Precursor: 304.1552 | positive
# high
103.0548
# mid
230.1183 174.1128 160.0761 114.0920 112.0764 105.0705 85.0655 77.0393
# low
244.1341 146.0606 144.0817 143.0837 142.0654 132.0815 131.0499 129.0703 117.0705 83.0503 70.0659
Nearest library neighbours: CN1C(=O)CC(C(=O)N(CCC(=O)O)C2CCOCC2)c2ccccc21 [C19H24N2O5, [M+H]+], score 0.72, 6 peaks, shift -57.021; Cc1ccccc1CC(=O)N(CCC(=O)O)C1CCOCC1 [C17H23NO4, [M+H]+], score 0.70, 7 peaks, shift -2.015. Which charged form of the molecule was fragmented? [M+H]+. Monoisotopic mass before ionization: 303.1471. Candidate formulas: C10H21N7O2S (+0.6 ppm), C17H21NO4 (+2.9 ppm), C11H22N5O3P (+6.3 ppm), C7H23Cl2N9 (+8.5 ppm); 23 CHNOPSFCl formulas within 10 ppm. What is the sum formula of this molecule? C17H21NO4. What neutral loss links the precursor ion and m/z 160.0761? C7H12O3. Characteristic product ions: 77.0393 = phenyl. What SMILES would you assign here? O=C(O)CCN(CC1CCCO1)C(=O)C1Cc2ccccc21. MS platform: Bruker timsTOF Pro 2. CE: 40 eV. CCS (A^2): 171.4.
